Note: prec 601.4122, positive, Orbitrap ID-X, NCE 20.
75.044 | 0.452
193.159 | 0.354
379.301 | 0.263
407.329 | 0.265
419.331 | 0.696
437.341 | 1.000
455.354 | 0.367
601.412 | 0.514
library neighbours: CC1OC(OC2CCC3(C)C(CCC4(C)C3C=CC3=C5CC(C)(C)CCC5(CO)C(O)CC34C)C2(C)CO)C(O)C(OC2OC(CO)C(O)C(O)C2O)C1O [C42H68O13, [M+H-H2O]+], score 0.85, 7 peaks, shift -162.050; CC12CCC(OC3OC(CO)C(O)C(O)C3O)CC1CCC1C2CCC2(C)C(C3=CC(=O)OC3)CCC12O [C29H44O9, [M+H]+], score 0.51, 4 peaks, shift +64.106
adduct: [M+H-H2O]+
candidate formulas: C29H58F4N4O3S (-1.8 ppm), C24H56F2N10O4S (-3.2 ppm), C36H58O8 (+3.8 ppm), C39H58ClF3 (-3.9 ppm), C42H54N2O2 (-4.9 ppm); 99 CHNOPSFCl formulas within 5 ppm
formula: C36H58O8
fragments: 455.354 C30H47O3+, 437.341 C30H45O2+, 419.331 C30H43O+, 193.159 C13H21O+, 75.044 C3H7O2+
neutral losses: C6H10O4 (an anhydro-deoxyhexose) to 455.354
class: Lipids and lipid-like molecules > Prenol lipids
np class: Terpenoids / Triterpenoids
smiles: CC1OC(OC2CCC3(C)C(CCC4(C)C3C=CC35OCC6(CCC(C)(C)CC63)C(O)CC45C)C2(C)CO)C(O)C(O)C1O
reported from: Bupleurum chinense, Bupleurum marginatum
